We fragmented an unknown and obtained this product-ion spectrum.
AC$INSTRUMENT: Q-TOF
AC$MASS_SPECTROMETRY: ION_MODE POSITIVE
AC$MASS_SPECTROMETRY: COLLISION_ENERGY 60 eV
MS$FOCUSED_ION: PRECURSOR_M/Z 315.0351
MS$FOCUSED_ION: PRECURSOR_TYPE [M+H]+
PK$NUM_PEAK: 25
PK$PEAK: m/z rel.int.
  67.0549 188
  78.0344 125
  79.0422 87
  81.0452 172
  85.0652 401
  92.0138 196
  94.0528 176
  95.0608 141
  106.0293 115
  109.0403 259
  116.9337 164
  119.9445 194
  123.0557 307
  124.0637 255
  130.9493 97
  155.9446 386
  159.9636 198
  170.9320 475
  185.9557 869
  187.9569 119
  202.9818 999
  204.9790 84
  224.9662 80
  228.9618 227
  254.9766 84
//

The [M+H]+ assignment implies a neutral mass of 315.0351 - 1.0073 = 314.0278 Da.
Allowing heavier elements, C12H15BrN2O3 fits at +3.9 ppm (RDBE 6).
With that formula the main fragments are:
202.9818 C6H8BrN2O+, loss of C6H8O2
185.9557 C6H5BrNO+, loss of C6H11NO2
170.9320 C5H2BrNO+, loss of C7H14NO2
155.9446 C5H3BrN+, loss of C7H13NO3
85.0652 C5H9O+, loss of C7H7BrN2O2
Pieces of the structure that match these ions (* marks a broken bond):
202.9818 *Nc1cc(OC)c(Br)cn1
185.9557 *c1cc(OC)c(Br)cn1
170.9320 *Oc1cc(*)ncc1Br
155.9446 *c1cc(*)c(Br)cn1
The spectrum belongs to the C12H15BrN2O3 compound COc1cc(NC(=O)C2CCCCO2)ncc1Br.
